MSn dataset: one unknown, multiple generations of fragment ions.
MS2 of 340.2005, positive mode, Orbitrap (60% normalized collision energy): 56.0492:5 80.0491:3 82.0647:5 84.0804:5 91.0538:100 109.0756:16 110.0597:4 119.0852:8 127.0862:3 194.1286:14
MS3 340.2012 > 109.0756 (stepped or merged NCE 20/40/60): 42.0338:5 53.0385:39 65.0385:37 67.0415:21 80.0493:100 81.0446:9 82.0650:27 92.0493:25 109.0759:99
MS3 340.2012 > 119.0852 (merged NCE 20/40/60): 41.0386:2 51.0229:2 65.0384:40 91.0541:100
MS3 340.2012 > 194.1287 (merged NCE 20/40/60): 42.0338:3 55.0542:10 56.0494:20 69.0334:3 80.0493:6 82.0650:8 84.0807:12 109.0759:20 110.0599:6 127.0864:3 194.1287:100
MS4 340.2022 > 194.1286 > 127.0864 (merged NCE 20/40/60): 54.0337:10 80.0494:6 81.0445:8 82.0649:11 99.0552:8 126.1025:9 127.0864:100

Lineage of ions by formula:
C20H26N3O2+ -(C14H17NO2)-> C6H9N2+
C20H26N3O2+ -(C11H15N3O2)-> C9H11+
C20H26N3O2+ -(C10H10O)-> C10H16N3O+
Q: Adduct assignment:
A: [M+H]+
Q: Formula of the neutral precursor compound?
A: C20H25N3O2
Q: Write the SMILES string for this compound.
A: CCC(C(=O)N1CCC(c2nnc(C3CC3)o2)CC1)c1ccccc1
